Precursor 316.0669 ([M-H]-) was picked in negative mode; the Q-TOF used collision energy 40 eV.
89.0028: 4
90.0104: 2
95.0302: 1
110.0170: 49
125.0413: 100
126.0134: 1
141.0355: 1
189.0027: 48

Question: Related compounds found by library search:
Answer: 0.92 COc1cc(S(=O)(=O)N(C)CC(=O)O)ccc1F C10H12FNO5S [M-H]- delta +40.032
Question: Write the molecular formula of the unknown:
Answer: C13H16FNO5S
Question: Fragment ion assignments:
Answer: 189.0027 C7H6FO3S-, 125.0413 C7H6FO-, 110.0170 C6H3FO-, 89.0028 C6HO-
Question: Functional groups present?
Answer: carboxylic acid; methoxy; sulfonamide; benzene ring; piperidine; aryl fluoride
Question: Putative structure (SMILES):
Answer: COc1cc(S(=O)(=O)N2CCCCC2C(=O)O)ccc1F
